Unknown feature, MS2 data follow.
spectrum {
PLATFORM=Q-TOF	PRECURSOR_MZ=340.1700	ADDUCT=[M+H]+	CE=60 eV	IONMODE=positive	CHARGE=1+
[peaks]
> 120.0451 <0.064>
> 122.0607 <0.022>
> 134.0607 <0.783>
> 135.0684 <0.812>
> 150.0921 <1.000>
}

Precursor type [M+H]+; M(neutral) = 340.1700 - 1.0073 = 339.1627 Da.
Formula: C16H25N3O3S, +3.1 ppm, RDBE 6 (one of 40 candidates at 10 ppm).
Interpreting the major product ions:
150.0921 C9H12NO+, loss of C7H14N2O2S
135.0684 C8H9NO+, loss of C8H17N2O2S
134.0607 C8H8NO+, loss of C8H18N2O2S
120.0451 C7H6NO+, loss of C9H20N2O2S
Substructures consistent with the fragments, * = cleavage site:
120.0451 *N(*)c1ccccc1OC
Pretty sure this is COc1ccccc1N1CCN(S(=O)(=O)N2CCCCC2)CC1 - formula checks out as C16H25N3O3S.
